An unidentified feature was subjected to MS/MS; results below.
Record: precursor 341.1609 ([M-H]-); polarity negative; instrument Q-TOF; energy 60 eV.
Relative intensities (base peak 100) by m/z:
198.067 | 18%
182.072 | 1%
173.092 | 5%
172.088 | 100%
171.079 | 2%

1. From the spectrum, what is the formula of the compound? C18H22N4O3
2. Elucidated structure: Cc1ccccc1-c1cc(NC(=O)CN2CCCCC(O)C2=O)[nH]n1
3. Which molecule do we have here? 2-(3-hydroxy-2-oxoazepan-1-yl)-N-[3-(2-methylphenyl)-1H-pyrazol-5-yl]acetamide
